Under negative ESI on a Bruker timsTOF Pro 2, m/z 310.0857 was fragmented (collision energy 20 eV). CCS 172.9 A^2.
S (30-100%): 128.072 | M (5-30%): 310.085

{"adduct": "[M-H]-", "formula": "C15H18ClNO4", "smiles": "COc1ccc(Cl)cc1CC(=O)NC1(C(=O)O)CCCC1"}
